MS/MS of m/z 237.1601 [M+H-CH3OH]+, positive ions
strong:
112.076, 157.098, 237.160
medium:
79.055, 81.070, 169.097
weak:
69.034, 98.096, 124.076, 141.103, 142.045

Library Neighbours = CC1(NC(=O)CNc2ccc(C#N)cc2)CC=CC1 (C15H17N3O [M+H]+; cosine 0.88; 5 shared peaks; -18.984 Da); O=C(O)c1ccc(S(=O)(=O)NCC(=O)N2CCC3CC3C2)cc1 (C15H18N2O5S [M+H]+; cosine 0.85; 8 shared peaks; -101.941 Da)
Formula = C14H24N2O3
Fragments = 157.098 C7H13N2O2+; 112.076 C6H10NO+; 81.070 C6H9+
Smiles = COC1(CCNC(=O)C2CC(C)CC(=O)N2)CCC1
Instrument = Bruker timsTOF Pro 2
Collision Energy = 20 eV
Ccs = 169.8
